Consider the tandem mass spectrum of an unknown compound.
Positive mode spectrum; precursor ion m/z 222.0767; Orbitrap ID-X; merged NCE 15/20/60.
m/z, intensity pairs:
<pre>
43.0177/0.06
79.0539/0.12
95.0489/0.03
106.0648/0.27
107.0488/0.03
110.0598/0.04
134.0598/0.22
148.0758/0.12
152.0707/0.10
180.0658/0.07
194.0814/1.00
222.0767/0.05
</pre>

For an [M+H-H2O]+ ion, the uncharged species has mass 222.0767 + 17.0033 = 239.0800 Da.
A 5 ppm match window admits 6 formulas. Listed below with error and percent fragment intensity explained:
C8H14FNO6 -2.2 ppm, 12%
C11H13NO5 +2.6 ppm, 100%
C12H9N5O -3.0 ppm, 19%
C9H15F2NO2S +3.5 ppm, 78%
m/z 152.0707 is explained by C11H13NO5 as C8H10NO2+; no subformula of C9H15F2NO2S matches it.
Note: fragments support C11H13NO5 best. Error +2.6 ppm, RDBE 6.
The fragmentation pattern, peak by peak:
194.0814 C10H12NO3+, loss of carbon monoxide (CO)
152.0707 C8H10NO2+, loss of C3H2O2
148.0758 C9H10NO+, loss of C2H2O3
134.0598 C8H8NO+, loss of C3H4O3
106.0648 C7H8N+, loss of C4H4O4
For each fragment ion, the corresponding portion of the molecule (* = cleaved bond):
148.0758 *CCc1c[nH]c(C(C)=O)c1C*
Our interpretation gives 3-[5-acetyl-4-(carboxymethyl)-1H-pyrrol-3-yl]propanoic acid (C11H13NO5): CC(=O)c1[nH]cc(CCC(=O)O)c1CC(=O)O
Ontology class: Organic oxygen compounds > Organooxygen compounds > Carbonyl compounds
